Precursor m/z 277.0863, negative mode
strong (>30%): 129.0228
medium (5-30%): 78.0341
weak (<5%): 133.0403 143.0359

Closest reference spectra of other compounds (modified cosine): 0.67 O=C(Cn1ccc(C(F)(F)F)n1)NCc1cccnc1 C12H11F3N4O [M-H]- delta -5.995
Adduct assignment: [M-H]-
Possible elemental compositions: C13H15ClN4O (+0.5 ppm), C5H17Cl2FN8 (-0.5 ppm), C16H16F2S (-1.8 ppm), C11H14N6OS (-5.0 ppm), C7H17ClF2N4O3 (-7.7 ppm); 32 CHNOPSFCl formulas within 10 ppm
Which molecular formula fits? C13H15ClN4O
Which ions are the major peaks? 129.0228 C5H6ClN2-; 78.0341 C5H4N-
What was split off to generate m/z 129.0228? C8H8N2O
Annotated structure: O=C(Cn1nc(C)c(Cl)c1C)NCc1ccncc1
Structure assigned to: 2-(4-chloro-3,5-dimethyl-1H-pyrazol-1-yl)-N-[(pyridin-4-yl)methyl]acetamide
Instrument: Bruker timsTOF Pro 2
CE: 40 eV
CCS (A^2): 166.9
